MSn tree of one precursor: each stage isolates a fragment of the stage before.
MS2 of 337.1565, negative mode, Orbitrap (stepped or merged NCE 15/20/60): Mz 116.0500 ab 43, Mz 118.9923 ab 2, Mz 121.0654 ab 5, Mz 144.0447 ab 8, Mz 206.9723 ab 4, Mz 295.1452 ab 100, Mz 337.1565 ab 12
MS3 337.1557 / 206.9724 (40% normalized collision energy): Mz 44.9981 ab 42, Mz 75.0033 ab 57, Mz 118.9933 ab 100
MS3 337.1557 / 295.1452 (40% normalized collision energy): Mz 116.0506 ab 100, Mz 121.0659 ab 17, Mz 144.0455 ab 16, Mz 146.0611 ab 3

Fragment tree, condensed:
C20H21N2O3-, minus C2H2O gives C18H19N2O2-
ADDUCT: [M-H]-
FORMULA: C20H22N2O3
SMILES: COc1cc(C)cc(CNC(=O)C2Cc3ccccc3N2C(C)=O)c1
NAME: (2S)-1-acetyl-N-[(3-methoxy-5-methylphenyl)methyl]-2,3-dihydro-1H-indole-2-carboxamide
